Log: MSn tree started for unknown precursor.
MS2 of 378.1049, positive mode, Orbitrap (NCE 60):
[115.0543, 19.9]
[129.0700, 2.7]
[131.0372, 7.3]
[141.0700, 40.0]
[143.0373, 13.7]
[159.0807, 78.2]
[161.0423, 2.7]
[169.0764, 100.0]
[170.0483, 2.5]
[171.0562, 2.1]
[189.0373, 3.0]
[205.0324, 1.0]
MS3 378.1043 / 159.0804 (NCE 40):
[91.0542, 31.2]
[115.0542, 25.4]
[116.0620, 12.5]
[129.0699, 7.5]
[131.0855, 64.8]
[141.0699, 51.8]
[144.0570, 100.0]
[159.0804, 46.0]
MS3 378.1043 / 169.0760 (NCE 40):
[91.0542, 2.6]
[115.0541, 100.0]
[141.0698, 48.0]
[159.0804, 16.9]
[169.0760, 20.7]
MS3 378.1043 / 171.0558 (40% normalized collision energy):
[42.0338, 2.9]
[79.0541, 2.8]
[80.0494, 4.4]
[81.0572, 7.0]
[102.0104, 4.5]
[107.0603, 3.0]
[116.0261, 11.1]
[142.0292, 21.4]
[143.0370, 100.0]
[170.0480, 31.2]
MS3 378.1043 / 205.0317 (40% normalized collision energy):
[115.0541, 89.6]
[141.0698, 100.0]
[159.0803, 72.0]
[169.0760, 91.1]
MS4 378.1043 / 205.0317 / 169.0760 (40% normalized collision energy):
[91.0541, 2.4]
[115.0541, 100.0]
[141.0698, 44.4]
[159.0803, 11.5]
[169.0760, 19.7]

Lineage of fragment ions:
C18H21ClN3O2S+, minus C7H12ClN3 gives C11H9O2S+
Precursor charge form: [M+H]+
Elemental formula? C18H20ClN3O2S
Best-matching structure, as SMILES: Cc1ccc2cc(S(=O)(=O)NCCn3nc(C)c(Cl)c3C)ccc2c1
